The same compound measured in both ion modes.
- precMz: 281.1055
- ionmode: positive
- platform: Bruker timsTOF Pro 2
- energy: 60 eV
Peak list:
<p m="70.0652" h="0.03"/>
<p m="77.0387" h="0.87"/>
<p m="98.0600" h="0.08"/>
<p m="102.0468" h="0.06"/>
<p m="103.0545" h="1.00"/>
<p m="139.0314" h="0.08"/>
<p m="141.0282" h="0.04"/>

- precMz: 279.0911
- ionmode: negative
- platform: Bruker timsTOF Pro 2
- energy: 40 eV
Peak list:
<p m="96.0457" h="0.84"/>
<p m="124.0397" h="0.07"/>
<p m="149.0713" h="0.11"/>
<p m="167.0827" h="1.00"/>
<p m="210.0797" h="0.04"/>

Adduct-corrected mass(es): 280.0982 from 281.1055 as [M+H]+, 280.0984 from 279.0911 as [M-H]-.
Q: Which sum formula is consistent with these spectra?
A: C14H17ClN2O2
Q: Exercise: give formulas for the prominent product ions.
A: from the [M+H]+ precursor, 139.0314 C8H8Cl+; 103.0545 C8H7+; 102.0468 C8H6+; 98.0600 C5H8NO+; 77.0387 C6H5+
Q: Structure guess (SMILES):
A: CC(NC(=O)C1CCCC(=O)N1)c1ccccc1Cl
